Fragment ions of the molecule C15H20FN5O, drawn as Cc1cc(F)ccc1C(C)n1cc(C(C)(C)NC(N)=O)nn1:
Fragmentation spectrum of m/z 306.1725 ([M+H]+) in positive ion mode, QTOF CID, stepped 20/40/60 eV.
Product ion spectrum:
<peaks>
82.0661 / 61
91.0551 / 147
109.0458 / 102
110.0721 / 287
111.0687 / 28
115.0552 / 301
117.0708 / 180
122.0537 / 27
127.0989 / 129
135.0615 / 54
136.0570 / 72
137.0771 / 999
153.0779 / 23
170.1046 / 84
218.1348 / 323
246.1413 / 52
</peaks>
Ion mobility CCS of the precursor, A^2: 173.6
